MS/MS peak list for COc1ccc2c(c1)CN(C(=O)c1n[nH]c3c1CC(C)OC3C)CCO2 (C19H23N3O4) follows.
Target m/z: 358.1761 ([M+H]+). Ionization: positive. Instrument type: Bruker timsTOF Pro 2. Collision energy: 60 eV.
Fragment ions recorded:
mz = [66.0338, 67.0181, 77.0387, 79.0545, 80.0500, 106.0404, 107.0604, 134.0718, 135.0560, 178.0982, 179.0824, 222.1237]
abundance = [5, 7, 9, 2, 4, 8, 2, 100, 55, 73, 20, 6]
CCS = 188.1
